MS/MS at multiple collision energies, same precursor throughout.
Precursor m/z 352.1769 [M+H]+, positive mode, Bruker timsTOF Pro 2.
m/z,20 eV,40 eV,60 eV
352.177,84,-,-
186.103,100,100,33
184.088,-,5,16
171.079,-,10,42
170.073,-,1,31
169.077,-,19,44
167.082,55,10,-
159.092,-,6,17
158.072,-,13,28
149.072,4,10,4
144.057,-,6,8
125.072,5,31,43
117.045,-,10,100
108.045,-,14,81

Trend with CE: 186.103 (C11H12N3+) dominant early, 117.045 (C7H5N2+) dominant late.
1. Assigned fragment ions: 186.103 C11H12N3+; 184.088 C11H10N3+; 170.073 C10H8N3+; 169.077 C11H9N2+; 167.082 C8H11N2O2+; 159.092 C10H11N2+; 158.072 C9H8N3+; 125.072 C6H9N2O+
2. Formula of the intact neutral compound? C19H21N5O2
3. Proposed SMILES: CC(=O)NCc1cc(OC2CCN(c3nccc(C)c3C#N)C2)ccn1
